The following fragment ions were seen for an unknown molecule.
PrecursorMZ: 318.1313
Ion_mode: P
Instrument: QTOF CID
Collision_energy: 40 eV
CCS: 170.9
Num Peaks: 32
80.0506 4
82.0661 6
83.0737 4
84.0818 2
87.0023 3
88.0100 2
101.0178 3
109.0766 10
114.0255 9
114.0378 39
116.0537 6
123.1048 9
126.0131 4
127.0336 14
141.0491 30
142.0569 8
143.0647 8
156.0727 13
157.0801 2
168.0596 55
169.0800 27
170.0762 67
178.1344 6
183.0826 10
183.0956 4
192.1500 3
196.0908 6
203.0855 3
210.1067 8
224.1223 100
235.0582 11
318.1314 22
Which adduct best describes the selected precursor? [M+H]+. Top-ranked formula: C13H23N3O2S2. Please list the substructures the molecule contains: sulfone; piperidine. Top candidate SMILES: CCS(=O)(=O)C1CCN(c2nc(C(C)(C)C)ns2)CC1.
